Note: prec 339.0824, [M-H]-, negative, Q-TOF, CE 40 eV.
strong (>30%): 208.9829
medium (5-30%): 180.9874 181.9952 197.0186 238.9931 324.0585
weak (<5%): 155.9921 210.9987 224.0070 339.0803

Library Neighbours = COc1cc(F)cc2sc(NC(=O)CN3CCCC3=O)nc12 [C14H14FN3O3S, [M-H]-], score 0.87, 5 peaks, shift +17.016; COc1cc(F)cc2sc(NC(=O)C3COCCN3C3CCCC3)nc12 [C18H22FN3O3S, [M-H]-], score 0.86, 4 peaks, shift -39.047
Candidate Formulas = C15H17FN2O4S (+1.1 ppm), C14H15F2N4O2P (-1.2 ppm), C12H22Cl2N4OS (+1.6 ppm), C11H16N8OS2 (+2.4 ppm), C10H12N8O6 (+5.0 ppm); 95 CHNOPSFCl formulas within 10 ppm
Formula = C15H17FN2O4S
Fragments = 324.0585 C14H13FN2O4S-, 238.9931 C9H4FN2O3S-, 208.9829 C8H2FN2O2S-, 197.0186 C8H6FN2OS-, 180.9874 C7H2FN2OS-
Neutral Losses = CH3 (a methyl radical) to 324.0585
Smiles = COc1cc(F)cc2sc(NC(=O)COCC3CCOC3)nc12
